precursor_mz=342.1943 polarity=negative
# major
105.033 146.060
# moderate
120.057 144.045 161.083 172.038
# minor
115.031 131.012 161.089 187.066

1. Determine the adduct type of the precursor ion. [M-H]-
2. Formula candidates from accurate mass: C18H25N5O2 (+2.2 ppm), C12H27F2N5O4 (-4.5 ppm), C23H25N3 (-9.5 ppm); 28 CHNOPSFCl formulas within 10 ppm
3. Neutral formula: C18H25N5O2
4. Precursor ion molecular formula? C18H24N5O2-
5. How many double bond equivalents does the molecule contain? 9
6. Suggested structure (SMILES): Cc1nn(C)c2ncc(NC(=O)N3CCCC3C3CCOCC3)cc12
7. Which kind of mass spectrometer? Bruker timsTOF Pro 2
8. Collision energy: 60 eV
9. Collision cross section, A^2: 192.6
